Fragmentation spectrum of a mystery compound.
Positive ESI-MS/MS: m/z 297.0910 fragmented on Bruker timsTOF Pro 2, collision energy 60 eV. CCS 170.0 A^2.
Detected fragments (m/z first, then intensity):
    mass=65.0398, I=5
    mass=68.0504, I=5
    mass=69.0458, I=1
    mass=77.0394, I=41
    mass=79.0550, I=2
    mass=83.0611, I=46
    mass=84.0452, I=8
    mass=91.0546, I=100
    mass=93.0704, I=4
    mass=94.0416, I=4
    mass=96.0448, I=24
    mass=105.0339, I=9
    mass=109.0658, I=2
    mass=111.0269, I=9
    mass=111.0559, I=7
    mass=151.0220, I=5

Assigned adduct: [M+H]+. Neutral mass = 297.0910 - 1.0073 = 296.0837 Da.
Formula: C13H16N2O4S, +2.2 ppm, RDBE 7 (one of 48 candidates at 10 ppm).
Peak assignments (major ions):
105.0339 C7H5O+, loss of C6H12N2O3S
96.0448 C5H6NO+, loss of C8H11NO3S
91.0546 C7H7+, loss of C6H10N2O4S
83.0611 C4H7N2+, loss of C9H10O4S
77.0394 C6H5+, loss of C7H12N2O4S; phenyl
We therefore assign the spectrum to COc1ccc(C)cc1S(=O)(=O)NCc1ocnc1C, a compound of formula C13H16N2O4S.
